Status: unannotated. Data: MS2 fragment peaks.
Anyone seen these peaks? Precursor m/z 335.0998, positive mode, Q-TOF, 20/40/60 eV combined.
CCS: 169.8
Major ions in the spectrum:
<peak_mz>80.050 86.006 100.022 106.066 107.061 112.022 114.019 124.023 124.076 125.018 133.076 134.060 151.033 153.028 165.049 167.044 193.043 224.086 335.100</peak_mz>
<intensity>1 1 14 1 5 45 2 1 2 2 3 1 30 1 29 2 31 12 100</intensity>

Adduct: [M+H]+
Neutral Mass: 334.0922
Precursor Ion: C15H19N4OS2+
Fragments: 193.043 C9H9N2OS+, 151.033 C7H7N2S+, 112.022 C5H6NS+
Formula: C15H18N4OS2
Rdbe: 9
Groups: amide; imidazole; thiazole
Smiles: Cc1cn2c(CCC(=O)N(C)CCc3nccs3)csc2n1
